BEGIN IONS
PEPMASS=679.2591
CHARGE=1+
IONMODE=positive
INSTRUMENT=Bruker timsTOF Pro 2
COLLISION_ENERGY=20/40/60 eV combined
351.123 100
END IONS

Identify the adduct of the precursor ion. [2M+Na]+. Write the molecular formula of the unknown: C17H17FN4O2. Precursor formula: C34H34F2N8NaO4+.
